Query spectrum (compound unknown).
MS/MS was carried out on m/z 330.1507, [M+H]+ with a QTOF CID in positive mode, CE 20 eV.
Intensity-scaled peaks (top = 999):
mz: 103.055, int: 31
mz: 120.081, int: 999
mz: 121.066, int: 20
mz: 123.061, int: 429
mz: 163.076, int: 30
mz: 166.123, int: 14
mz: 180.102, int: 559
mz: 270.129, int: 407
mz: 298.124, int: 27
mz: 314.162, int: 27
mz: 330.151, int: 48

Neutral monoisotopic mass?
329.1427
What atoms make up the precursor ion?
C19H21FNO3+
Write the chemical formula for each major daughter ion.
270.129 C17H17FNO+, 180.102 C10H14NO2+, 123.061 C8H8F+, 120.081 C8H10N+
Peak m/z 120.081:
C8H10N+
How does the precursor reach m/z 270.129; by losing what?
C2H4O2
Diagnostic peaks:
120.081 = phenylalanine immonium
Q: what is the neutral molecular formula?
C19H20FNO3
Unsaturation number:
10
Which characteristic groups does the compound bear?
ester, amide, methoxy, benzene ring, aryl fluoride
Structure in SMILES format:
COC(=O)C(Cc1ccccc1)NC(=O)C(C)c1cccc(F)c1
